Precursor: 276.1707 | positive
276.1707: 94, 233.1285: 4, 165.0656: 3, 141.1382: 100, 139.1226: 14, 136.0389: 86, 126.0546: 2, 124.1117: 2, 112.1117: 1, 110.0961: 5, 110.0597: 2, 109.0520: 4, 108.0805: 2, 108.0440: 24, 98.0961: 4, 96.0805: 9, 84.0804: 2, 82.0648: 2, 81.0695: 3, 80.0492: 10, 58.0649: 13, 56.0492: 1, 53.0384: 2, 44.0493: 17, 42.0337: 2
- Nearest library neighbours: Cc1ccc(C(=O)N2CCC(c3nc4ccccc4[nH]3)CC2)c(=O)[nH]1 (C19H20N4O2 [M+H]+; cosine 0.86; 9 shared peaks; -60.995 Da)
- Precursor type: [M+H]+
- Give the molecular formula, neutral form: C15H21N3O2
- Formula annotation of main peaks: 141.1382 C8H17N2+; 136.0389 C7H6NO2+; 108.0440 C6H6NO+
- Suggested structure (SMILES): CN1CC2CN(C(=O)Cc3cncc(O)c3)CC2(C)C1
- Which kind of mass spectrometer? Orbitrap ID-X
- CE: merged NCE 20/45/60
